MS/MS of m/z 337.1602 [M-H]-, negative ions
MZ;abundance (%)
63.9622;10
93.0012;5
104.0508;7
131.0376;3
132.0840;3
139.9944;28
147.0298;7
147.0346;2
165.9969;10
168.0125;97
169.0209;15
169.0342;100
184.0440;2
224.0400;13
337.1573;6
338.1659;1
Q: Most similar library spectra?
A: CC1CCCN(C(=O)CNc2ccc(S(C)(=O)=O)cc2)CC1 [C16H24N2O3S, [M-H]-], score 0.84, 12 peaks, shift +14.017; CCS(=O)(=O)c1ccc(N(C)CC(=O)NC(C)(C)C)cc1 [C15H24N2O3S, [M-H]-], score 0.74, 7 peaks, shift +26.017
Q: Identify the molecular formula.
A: C17H26N2O3S
Q: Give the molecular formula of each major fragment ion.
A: 224.0400 C10H10NO3S-; 169.0342 C8H9O2S-; 169.0209 C7H7NO2S-; 168.0125 C7H6NO2S-; 165.9969 C7H4NO2S-; 139.9944 C6H4O2S-; 104.0508 C7H6N-; 63.9622 O2S-
Q: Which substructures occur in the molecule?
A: amide; sulfone; aniline nitrogen; benzene ring; long alkyl chain
Q: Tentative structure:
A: CCS(=O)(=O)c1ccc(NCC(=O)N2CCCCCCC2)cc1
Q: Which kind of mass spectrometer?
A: Bruker timsTOF Pro 2
Q: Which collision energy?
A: 40 eV
Q: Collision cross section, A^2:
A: 183.5
